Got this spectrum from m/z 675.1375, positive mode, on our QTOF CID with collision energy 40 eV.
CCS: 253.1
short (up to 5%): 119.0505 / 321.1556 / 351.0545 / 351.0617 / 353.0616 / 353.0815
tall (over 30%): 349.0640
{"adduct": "[2M+Na]+", "neutral_mass": "326.0737", "formula": "C14H15FN2O4S", "groups": "amide; sulfonamide; benzene ring; furan; aryl fluoride", "smiles": "o1c(C(=O)NCCCS(N)(=O)=O)ccc1-c1ccccc1F"}
